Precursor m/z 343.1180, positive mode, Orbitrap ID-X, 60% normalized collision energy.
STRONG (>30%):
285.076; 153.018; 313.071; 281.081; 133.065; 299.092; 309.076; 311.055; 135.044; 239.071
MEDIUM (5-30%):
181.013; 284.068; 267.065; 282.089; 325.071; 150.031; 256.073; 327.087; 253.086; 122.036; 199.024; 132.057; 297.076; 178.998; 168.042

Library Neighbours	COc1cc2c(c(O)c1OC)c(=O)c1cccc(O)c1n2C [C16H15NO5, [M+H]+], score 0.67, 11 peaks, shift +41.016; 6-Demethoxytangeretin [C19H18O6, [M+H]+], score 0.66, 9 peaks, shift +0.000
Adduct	[M+H]+
Formula	C19H18O6
Fragments	313.071 C17H13O6+; 285.076 C16H13O5+; 153.018 C7H5O4+
Class	Phenylpropanoids and polyketides > Flavonoids > O-methylated flavonoids
Np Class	Shikimates and Phenylpropanoids; Flavonoids; Flavones
Name	Scutellarein tetramethyl ether
Smiles	COc1ccc(-c2cc(=O)c3c(OC)c(OC)c(OC)cc3o2)cc1
Main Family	Lamiaceae
